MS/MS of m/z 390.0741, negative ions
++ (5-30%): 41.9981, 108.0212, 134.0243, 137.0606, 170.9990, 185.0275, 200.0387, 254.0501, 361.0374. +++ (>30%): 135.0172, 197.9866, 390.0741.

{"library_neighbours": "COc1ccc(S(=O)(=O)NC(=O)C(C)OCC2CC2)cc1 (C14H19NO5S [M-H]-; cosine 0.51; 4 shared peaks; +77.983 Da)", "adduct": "[M-H]-", "formula": "C15H16F3N3O4S", "groups": "amide, sulfonamide, benzene ring, pyrazole, trifluoromethyl", "smiles": "CCOc1cccc(S(=O)(=O)NC(=O)C(C)n2ccc(C(F)(F)F)n2)c1", "instrument": "Orbitrap ID-X", "collision_energy": "stepped or merged NCE 20/45/60"}
